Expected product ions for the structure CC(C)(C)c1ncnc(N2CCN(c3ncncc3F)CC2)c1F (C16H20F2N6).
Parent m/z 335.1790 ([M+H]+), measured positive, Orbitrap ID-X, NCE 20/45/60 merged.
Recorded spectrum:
97.0196 | 2 C4H2FN2+; 113.0508 | 4; 140.0619 | 8 C6H7FN3+; 146.0712 | 3 C8H8N3+; 166.0776 | 56 C8H9FN3+; 181.1010 | 6; 196.1246 | 14 C10H15FN3+; 207.1167 | 3; 222.1403 | 12 C12H17FN3+; 335.1788 | 100 C16H21F2N6+
